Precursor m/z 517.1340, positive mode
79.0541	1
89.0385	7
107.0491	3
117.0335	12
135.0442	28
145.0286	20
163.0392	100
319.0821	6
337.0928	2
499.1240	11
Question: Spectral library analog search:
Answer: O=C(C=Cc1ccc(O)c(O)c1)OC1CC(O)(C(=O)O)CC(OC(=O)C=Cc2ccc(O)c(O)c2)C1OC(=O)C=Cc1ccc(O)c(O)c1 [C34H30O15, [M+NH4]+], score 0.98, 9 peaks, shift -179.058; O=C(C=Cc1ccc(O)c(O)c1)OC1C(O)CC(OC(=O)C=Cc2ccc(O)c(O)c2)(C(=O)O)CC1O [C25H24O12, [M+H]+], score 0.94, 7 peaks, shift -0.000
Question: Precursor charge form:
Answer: [M+H]+
Question: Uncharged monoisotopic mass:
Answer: 516.1268
Question: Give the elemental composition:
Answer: C25H24O12
Question: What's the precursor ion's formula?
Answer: C25H25O12+
Question: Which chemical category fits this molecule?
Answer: Organic oxygen compounds > Organooxygen compounds > Alcohols and polyols
Question: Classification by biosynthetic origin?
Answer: Shikimates and Phenylpropanoids > Phenylpropanoids (C6-C3) > Cinnamic acids and derivatives
Question: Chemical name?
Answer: Dicaffeoylquinic acid
Question: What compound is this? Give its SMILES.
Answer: c1(O)ccc(C=CC(=O)OC2CC(O)(C(=O)O)CC(OC(=O)C=Cc3ccc(O)c(O)c3)C2O)cc1O
Question: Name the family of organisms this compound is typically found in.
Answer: Asteraceae
Question: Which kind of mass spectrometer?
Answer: Orbitrap ID-X
Question: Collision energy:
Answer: merged NCE 15/20/60
